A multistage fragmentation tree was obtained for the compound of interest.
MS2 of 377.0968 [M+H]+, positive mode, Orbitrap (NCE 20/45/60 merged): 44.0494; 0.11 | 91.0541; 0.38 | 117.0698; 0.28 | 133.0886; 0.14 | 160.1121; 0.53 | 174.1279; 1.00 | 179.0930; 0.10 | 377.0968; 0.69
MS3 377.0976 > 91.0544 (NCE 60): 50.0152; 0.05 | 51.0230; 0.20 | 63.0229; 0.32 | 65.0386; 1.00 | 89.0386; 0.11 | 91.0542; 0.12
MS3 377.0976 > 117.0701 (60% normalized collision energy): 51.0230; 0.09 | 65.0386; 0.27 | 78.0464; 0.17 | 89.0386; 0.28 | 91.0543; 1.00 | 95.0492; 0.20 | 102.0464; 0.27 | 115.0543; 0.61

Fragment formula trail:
C17H22BrN4O+ -(C10H15BrN4O)-> C7H7+
C17H22BrN4O+ -(C8H13BrN4O)-> C9H9+
{"formula": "C17H21BrN4O", "smiles": "c1ccccc1C1CC(Nc2cnn(C)c(=O)c2Br)CN(C)C1"}
